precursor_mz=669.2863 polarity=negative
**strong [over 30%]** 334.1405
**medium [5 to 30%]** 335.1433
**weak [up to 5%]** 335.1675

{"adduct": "[2M-H]-", "formula": "C16H21N3O5", "instrument": "Bruker timsTOF Pro 2", "collision_energy": "20 eV", "ccs": "259.8"}
